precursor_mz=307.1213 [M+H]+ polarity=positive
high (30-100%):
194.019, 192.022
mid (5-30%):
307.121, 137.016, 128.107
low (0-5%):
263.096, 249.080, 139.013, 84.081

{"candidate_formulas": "C16H19ClN2O2 (+1.7 ppm), C10H20F2O8 (+4.6 ppm), C22H14N2 (-5.5 ppm), C10H21ClF2N2O4 (-5.8 ppm); 45 CHNOPSFCl formulas within 10 ppm", "formula": "C16H19ClN2O2", "precursor_ion": "C16H20ClN2O2+", "fragments": "192.022 C10H7ClNO+; 128.107 C7H14NO+; 84.081 C5H10N+", "smiles": "OCCCN(Cc1ncc(-c2ccc(Cl)cc2)o1)C1CC1", "instrument": "Bruker timsTOF Pro 2", "collision_energy": "20 eV", "ccs": "175.2"}
